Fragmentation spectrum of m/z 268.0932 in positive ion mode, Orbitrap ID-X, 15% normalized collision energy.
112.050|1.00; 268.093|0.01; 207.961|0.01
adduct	[M+H]+
candidate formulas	C10H19FNO2PS (+0.4 ppm), C11H13N3O5 (+1.5 ppm), C12H17N3S2 (-1.7 ppm), C14H18ClNS (+4.0 ppm); 12 CHNOPSFCl formulas within 5 ppm
formula	C11H13N3O5
fragments	112.050 C4H6N3O+
smiles	C#CC1(O)C(CO)OC(n2ccc(N)nc2=O)C1O
name	ethynylcytidine
